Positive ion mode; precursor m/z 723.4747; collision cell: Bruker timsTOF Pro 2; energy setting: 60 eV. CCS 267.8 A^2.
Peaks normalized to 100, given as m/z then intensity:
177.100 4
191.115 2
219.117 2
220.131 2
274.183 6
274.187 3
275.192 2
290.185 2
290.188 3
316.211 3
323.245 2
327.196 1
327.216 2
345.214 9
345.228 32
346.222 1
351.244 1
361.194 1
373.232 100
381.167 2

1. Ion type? [2M+Na]+
2. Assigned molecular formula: C17H30N6O2
3. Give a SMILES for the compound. CN1CCN(C(=O)CCNC2CCCCC2n2cc(CO)nn2)CC1
